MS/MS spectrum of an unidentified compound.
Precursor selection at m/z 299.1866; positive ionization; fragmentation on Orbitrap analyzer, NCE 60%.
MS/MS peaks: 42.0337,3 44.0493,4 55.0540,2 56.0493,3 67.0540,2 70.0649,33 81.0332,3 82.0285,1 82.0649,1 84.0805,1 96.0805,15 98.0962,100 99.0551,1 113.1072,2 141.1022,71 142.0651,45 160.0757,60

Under [M+H]+, neutral M equals 299.1866 - 1.0073 = 298.1793 Da.
Accurate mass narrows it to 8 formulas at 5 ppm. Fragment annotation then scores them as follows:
C17H22N4O -0.1 ppm, 100%
C9H24ClFN8 -1.1 ppm, 60%
C9H26N6O3S +2.1 ppm, 43%
C14H23FN4O2 -4.0 ppm, 70%
C12H22F4N4 +4.2 ppm, 48%
Final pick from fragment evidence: C17H22N4O, at -0.1 ppm, RDBE 9.
Peak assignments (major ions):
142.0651 C10H8N+, loss of C7H15N3O
141.1022 C7H13N2O+, loss of C10H10N2
98.0962 C6H12N+, loss of C11H11N3O
96.0805 C6H10N+, loss of C11H13N3O
70.0649 C4H8N+, loss of C13H15N3O; pyrrolinium (proline/pyrrolidine immonium)
56.0493 C3H6N+, loss of C14H17N3O
44.0493 C2H6N+, loss of C15H17N3O
Structure: CN1CCCC1CNC(=O)NCc1cccc2cccnc12 (C17H22N4O).
